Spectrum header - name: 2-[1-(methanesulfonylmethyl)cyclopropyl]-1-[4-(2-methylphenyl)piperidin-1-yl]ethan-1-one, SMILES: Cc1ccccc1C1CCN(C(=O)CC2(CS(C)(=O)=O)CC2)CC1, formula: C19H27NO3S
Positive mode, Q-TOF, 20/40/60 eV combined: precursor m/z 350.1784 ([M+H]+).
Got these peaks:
strong (>30%): 105.0707 176.1442 270.1860 350.1790
medium (5-30%): 117.0708 129.0707 131.0861 144.0940 147.0482 159.1176 174.0920 175.0428 202.1234
weak (<5%): 91.0552 115.0551 157.1022
Ion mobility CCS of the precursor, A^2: 186.7
